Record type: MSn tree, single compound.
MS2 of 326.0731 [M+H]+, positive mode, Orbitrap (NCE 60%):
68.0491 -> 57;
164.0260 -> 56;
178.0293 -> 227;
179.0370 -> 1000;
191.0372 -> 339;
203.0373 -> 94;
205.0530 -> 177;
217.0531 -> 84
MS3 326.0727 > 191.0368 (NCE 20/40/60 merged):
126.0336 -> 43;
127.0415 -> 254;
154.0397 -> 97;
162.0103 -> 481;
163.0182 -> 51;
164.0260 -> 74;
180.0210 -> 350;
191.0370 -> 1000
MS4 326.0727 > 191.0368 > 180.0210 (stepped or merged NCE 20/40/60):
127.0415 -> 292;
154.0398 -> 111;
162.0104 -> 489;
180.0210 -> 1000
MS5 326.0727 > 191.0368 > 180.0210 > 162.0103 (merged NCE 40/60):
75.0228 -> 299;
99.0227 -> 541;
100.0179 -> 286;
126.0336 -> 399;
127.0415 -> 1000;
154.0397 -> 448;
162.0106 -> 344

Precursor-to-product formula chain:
C14H17ClN3O2S+ -(C4H9NO2S)-> C10H8ClN2+
What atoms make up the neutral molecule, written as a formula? C14H16ClN3O2S
Structure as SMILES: c1cc2nc(N3CCN(S(C)(=O)=O)CC3)ccc2cc1Cl
